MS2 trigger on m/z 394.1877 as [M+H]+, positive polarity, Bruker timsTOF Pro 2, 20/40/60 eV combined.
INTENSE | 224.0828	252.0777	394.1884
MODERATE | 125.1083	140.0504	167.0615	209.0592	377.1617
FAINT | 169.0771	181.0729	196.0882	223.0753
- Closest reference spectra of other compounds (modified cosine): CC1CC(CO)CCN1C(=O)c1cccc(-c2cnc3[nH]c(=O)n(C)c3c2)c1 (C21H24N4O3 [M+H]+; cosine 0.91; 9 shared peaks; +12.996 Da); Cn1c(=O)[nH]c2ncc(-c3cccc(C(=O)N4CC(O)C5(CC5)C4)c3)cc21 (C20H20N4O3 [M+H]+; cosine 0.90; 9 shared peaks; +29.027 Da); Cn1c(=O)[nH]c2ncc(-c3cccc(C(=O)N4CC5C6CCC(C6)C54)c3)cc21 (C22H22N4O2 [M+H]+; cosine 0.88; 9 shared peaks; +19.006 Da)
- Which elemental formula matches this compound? C21H23N5O3
- Exercise: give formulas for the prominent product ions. 252.0777 C14H10N3O2+, 224.0828 C13H10N3O+, 209.0592 C14H9O2+, 140.0504 C10H6N+, 125.1083 C7H13N2+
- Annotated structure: Cn1c(=O)[nH]c2ncc(-c3cccc(C(=O)N4CCCC(CC(N)=O)C4)c3)cc21
